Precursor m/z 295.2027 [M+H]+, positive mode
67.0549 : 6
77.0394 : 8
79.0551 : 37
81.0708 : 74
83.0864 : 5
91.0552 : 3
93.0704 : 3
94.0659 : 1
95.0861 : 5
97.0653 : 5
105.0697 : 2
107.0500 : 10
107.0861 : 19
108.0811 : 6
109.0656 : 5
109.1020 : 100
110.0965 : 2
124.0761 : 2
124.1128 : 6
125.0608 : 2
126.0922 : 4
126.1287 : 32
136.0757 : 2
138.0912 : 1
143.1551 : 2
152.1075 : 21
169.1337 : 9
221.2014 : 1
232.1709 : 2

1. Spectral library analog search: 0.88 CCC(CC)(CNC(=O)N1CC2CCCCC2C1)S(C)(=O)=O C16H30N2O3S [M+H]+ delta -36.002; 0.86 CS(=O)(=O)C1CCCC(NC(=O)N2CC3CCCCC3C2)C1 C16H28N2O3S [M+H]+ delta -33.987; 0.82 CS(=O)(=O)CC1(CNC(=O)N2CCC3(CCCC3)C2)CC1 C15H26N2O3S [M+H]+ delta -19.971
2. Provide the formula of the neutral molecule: C16H26N2O3
3. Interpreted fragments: 169.1337 C9H17N2O+, 152.1075 C9H14NO+, 126.1287 C8H16N+, 109.1020 C8H13+, 107.0861 C8H11+, 107.0500 C7H7O+, 81.0708 C6H9+, 79.0551 C6H7+
4. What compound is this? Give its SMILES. NCC1CCC(CNC(=O)C2(C(=O)O)CC=CCC2)CC1
5. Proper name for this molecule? 1-({[(1r,4r)-4-(aminomethyl)cyclohexyl]methyl}carbamoyl)cyclohex-3-ene-1-carboxylic acid
6. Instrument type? Bruker timsTOF Pro 2
7. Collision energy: 40 eV
8. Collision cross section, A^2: 169.1
